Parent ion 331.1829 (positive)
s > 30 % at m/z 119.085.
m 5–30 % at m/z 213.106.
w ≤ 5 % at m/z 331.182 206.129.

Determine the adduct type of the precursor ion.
[M+H]+
Formula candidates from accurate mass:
C13H29Cl2FN4 (+0.9 ppm), C14H26F4N2S (+1.0 ppm), C19H26N2OS (-2.9 ppm), C11H25ClF2N6O (+3.0 ppm), C13H25F3N2O4 (-3.1 ppm); 18 CHNOPSFCl formulas within 5 ppm
From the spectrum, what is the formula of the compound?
C19H26N2OS
Annotated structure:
CCCCCc1c(C)[nH]c(SCc2cc(C)ccc2C)nc1=O
Which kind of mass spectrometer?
Orbitrap ID-X
Energy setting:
30% (normalized)
